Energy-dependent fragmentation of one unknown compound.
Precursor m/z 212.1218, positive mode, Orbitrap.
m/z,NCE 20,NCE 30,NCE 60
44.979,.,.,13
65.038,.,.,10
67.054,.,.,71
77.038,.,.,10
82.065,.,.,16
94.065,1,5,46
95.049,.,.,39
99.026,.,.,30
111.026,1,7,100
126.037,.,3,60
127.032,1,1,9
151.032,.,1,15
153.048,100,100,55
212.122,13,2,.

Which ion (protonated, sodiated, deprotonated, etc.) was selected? [M+H]+
Main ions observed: 153.048 C7H9N2S+; 151.032 C7H7N2S+; 126.037 C6H8NS+; 82.065 C5H8N+; 67.054 C5H7+
Give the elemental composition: C10H17N3S
What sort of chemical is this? Amines
2D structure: CCCNC1CCc2nc(N)sc2C1
